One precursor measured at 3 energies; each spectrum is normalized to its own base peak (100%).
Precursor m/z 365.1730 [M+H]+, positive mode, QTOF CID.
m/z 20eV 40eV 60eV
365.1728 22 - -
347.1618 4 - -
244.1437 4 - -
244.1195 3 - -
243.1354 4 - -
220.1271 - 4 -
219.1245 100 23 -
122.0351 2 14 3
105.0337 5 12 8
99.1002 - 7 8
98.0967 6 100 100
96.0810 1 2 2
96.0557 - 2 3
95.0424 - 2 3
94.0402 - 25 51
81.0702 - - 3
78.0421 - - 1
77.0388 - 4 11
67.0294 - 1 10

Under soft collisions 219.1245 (C11H15N4O+) leads; under hard collisions 98.0967 (C6H12N+) leads.
Neutral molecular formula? C19H20N6O2. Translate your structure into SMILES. Nc1nccnc1C(=O)N1CCCCCC1c1noc(-c2ccccc2)n1. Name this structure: 3-[2-(5-phenyl-1,2,4-oxadiazol-3-yl)azepane-1-carbonyl]pyrazin-2-amine.
